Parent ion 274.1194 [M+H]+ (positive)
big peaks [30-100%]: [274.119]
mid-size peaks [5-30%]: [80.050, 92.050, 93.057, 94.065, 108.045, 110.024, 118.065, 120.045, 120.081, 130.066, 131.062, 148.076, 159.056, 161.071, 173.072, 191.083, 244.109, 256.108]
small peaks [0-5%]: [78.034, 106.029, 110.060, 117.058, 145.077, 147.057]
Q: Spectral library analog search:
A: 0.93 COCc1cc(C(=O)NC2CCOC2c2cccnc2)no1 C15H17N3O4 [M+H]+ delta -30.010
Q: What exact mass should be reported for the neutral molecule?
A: 273.1113
Q: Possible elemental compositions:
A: C14H15N3O3 (+2.9 ppm), C12H17F2N3S (+3.7 ppm), C11H19ClF3NO (+5.1 ppm), C8H16N7O2P (+6.6 ppm), C14H18ClF2N (+9.3 ppm); 24 CHNOPSFCl formulas within 10 ppm
Q: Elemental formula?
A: C14H15N3O3
Q: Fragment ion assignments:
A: 191.083 C10H11N2O2+; 148.076 C9H10NO+; 92.050 C6H6N+
Q: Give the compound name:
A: 5-methyl-N-[(2R,3S)-2-(pyridin-3-yl)oxolan-3-yl]-1,2-oxazole-3-carboxamide
Q: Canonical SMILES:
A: Cc1cc(C(=O)NC2CCOC2c2cccnc2)no1
Q: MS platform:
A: Bruker timsTOF Pro 2
Q: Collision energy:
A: 20/40/60 eV combined
Q: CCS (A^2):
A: 165.5
